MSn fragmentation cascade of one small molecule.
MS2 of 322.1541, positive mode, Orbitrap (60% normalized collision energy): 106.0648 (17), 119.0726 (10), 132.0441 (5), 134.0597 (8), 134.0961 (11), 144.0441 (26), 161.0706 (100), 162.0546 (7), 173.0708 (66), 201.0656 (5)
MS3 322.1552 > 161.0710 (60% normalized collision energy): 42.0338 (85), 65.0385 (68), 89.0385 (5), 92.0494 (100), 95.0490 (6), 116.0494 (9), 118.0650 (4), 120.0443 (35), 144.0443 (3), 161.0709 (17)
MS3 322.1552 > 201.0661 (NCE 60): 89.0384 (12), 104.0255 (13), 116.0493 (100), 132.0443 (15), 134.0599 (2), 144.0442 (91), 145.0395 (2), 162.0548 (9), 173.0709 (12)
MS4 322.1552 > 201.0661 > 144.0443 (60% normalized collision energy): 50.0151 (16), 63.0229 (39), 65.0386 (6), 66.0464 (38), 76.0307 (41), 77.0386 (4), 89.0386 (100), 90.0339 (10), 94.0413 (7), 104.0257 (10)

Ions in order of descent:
C19H20N3O2+ -(C10H11NO)-> C9H9N2O+
C19H20N3O2+ -(C8H11N)-> C11H9N2O2+ -(C2H3NO)-> C9H6NO+
Adduct: [M+H]+
Formula: C19H19N3O2
Smiles: CCc1ccccc1NC(=O)COc1nc(C)nc2ccccc12
